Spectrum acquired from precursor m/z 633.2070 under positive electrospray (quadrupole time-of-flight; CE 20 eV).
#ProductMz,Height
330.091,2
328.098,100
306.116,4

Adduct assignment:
[2M+Na]+
Anyone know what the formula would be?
C16H19NO3S
Determine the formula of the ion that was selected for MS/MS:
C32H38N2NaO6S2+
